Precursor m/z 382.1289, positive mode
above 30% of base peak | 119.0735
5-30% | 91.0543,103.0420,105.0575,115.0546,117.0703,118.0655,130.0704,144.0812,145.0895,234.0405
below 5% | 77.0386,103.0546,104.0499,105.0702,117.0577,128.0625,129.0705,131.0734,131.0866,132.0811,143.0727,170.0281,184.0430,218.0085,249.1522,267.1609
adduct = [M+H]+
formula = C19H21F2NO3S
smiles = O=S(=O)(c1ccc(N2CCC(c3ccccc3)C(CO)C2)cc1)C(F)F
instrument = Bruker timsTOF Pro 2
collision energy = 60 eV
ccs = 192.2
